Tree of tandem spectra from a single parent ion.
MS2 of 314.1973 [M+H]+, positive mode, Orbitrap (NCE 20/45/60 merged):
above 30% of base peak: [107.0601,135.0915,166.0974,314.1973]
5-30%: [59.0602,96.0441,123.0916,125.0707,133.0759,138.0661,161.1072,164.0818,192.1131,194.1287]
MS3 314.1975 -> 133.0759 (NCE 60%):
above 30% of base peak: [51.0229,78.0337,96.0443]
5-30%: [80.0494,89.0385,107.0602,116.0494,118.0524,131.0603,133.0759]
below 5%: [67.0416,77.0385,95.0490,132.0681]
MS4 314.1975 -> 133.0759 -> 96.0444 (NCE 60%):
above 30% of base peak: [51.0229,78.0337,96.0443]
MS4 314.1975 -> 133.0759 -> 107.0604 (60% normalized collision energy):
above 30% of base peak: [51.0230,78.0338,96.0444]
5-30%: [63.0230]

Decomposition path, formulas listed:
C17H24N5O+ -(C9H15N3O)-> C8H9N2+ -(C2H2)-> C6H7N2+
Q: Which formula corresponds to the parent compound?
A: C17H23N5O
Q: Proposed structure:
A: CCOc1cc(N2CCCN(c3ccccn3)CC2)nc(C)n1
Q: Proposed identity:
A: 1-(6-ethoxy-2-methylpyrimidin-4-yl)-4-(pyridin-2-yl)-1,4-diazepane
